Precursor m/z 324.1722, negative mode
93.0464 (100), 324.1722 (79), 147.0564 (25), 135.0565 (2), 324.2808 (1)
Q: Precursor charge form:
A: [M-H]-
Q: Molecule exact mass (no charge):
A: 325.1790
Q: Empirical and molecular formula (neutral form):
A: C19H23N3O2
Q: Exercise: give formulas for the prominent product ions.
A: 147.0564 C8H7N2O-; 93.0464 C5H5N2-
Q: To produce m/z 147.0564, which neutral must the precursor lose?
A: C11H15NO
Q: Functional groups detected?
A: amide, benzene ring, pyridine
Q: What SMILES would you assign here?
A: Cc1ccc(C(C)(C)C(=O)NCCC(=O)Nc2ccncc2)cc1
Q: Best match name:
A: 2-methyl-2-(4-methylphenyl)-N-{2-[(pyridin-4-yl)carbamoyl]ethyl}propanamide
Q: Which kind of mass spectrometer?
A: Bruker timsTOF Pro 2
Q: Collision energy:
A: 20/40/60 eV combined
Q: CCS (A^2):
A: 179.8
